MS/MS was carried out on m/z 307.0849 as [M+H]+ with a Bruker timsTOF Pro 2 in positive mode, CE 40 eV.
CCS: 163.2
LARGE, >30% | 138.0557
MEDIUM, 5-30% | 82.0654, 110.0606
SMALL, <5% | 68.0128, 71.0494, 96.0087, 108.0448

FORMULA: C15H15ClN2O3
NAME: 8-chloro-4-[5-(propan-2-yl)-1,3-oxazole-4-carbonyl]-3,4-dihydro-2H-1,4-benzoxazine
SMILES: CC(C)c1ocnc1C(=O)N1CCOc2c(Cl)cccc21
